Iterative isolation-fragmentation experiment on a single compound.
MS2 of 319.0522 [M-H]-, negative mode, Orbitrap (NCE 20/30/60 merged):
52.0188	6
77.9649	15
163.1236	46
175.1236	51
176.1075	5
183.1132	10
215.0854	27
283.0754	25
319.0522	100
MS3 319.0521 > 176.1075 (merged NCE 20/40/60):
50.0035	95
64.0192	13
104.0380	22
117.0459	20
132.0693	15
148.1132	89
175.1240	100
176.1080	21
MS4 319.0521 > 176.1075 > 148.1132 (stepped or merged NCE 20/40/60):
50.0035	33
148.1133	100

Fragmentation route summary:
C12H16ClN2O4S- -(CH2ClNO3S)-> C11H14NO- -(CO)-> C10H14N-
Neutral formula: C12H17ClN2O4S. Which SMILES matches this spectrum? CCC1CCCN(C(=O)c2cc(S(N)(=O)=O)oc2Cl)C1.
